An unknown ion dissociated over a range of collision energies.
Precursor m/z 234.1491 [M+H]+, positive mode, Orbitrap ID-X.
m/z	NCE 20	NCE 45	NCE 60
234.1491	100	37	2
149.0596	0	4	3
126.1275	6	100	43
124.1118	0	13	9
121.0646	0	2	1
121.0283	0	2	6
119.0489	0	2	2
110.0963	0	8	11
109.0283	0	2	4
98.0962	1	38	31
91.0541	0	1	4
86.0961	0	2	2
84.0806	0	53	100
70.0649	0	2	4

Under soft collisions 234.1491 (C14H20NO2+) leads; under hard collisions 84.0806 (C5H10N+) leads.
fragments: 126.1275 C8H16N+, 124.1118 C8H14N+, 110.0963 C7H12N+, 98.0962 C6H12N+, 84.0806 C5H10N+
formula: C14H19NO2
class: Benzodioxanes / Benzo-1,4-dioxanes
smiles: c1ccc2c(c1)OCC(CN1CCCCC1)O2
name: Piperoxan
